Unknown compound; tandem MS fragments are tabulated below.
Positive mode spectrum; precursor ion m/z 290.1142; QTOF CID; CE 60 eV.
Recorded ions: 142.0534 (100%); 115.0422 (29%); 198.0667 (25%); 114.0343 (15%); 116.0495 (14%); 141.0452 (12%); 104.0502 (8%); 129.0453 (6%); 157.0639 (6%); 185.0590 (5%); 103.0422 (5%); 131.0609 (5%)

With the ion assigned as [M+H]+, the free molecule has mass 290.1142 - 1.0073 = 289.1069.
Candidate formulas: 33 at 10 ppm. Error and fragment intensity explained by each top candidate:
C14H15N3O4 +2.3 ppm, 100%
C15H11N7 -2.3 ppm, 98%
C8H16N7O3P +5.9 ppm, 91%
C12H12FN7O -6.3 ppm, 100%
C14H16ClN5 -8.6 ppm, 100%
The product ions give C14H15N3O4 and C14H16ClN5 the same support; formula: C14H15N3O4 (+2.3 ppm, RDBE 9).
Product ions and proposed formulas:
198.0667 C11H8N3O+, loss of C3H8O3
142.0534 C9H6N2+, loss of C5H10NO4
141.0452 C9H5N2+, loss of C5H11NO4
116.0495 C8H6N+, loss of C6H10N2O4
115.0422 C8H5N+, loss of C6H11N2O4
114.0343 C8H4N+, loss of C6H12N2O4
104.0502 C7H6N+, loss of C7H10N2O4
Explained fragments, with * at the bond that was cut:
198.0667 *CC(=O)Nc1cccc(-n2ccc(*)n2)c1
142.0534 *c1cccc(-n2ccc(*)n2)c1
141.0452 *c1cccc(-n2ccc(*)n2)c1
Match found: C14H15N3O4 / CCOCC(=O)Nc1cccc(-n2ccc(C(=O)O)n2)c1
